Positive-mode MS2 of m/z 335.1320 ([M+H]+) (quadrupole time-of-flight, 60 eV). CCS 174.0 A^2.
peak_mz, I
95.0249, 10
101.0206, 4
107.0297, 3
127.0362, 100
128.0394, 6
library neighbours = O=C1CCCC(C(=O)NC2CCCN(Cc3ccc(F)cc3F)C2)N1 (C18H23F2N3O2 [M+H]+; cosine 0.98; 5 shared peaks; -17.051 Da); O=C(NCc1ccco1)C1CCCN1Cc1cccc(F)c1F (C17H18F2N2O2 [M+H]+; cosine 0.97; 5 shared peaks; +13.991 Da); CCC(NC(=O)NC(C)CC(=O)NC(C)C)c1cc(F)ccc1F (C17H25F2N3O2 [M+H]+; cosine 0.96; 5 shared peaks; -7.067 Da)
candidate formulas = C13H25F3O2S2 (-0.2 ppm), C16H16F2N4O2 (+1.8 ppm), C9H21F3N6S2 (+7.8 ppm), C9H21F2N4O5P (+8.9 ppm); 68 CHNOPSFCl formulas within 10 ppm
formula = C16H16F2N4O2
smiles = O=C(NC1CCCN(Cc2ccc(F)cc2F)C1=O)c1cc[nH]n1
name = N-{1-[(2,4-difluorophenyl)methyl]-2-oxopiperidin-3-yl}-1H-pyrazole-3-carboxamide
